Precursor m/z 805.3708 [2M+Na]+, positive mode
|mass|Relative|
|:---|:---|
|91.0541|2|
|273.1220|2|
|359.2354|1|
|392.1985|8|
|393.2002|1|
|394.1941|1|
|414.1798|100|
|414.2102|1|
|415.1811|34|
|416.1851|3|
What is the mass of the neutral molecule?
391.1896
Neutral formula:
C23H25N3O3
What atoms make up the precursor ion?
C46H50N6NaO6+
Which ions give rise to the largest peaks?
414.1798 C23H25N3NaO3+
Anything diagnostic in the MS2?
91.0541 = benzyl/tropylium
Identify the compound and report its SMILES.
Cc1cc(NC(=O)C2CC(=O)N(Cc3ccccc3)C2)ccc1N1CCCC1=O
Instrument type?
Bruker timsTOF Pro 2
CE:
20/40/60 eV combined
Collision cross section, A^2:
222.9
